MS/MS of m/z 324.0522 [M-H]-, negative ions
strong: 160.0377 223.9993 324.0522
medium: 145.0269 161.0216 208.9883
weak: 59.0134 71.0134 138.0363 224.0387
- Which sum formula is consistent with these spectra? C12H14F3NO4S
- Identify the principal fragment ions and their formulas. 145.0269 C7H4F3-
- Annotation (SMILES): O=S(=O)(NCC1(O)CCOC1)c1ccc(C(F)(F)F)cc1
- Which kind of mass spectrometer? Orbitrap ID-X
- Collision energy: stepped or merged NCE 20/45/60
